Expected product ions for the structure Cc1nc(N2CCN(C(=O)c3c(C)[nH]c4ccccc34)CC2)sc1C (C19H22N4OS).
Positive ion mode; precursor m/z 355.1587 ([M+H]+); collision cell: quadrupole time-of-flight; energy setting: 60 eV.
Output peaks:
77.039 : 67 (C6H5+); 87.027 : 26; 103.055 : 185; 128.051 : 49 (C9H6N+); 129.050 : 30; 130.066 : 607 (C9H8N+); 155.064 : 166 (C7H11N2S+); 158.060 : 1000 (C10H8NO+); 198.106 : 44 (C9H16N3S+)
